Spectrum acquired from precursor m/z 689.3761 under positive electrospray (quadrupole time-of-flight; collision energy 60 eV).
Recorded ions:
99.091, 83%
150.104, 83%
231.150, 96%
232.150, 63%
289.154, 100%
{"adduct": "[2M+H]+", "neutral_mass": "344.1848", "formula": "C18H24N4O3", "fragments": "231.150 C14H19N2O+; 150.104 C8H12N3+; 99.091 C5H11N2+", "rdbe": "9", "smiles": "COCc1noc(CN2CCN(C(=O)C(C)c3ccccc3)CC2)n1"}
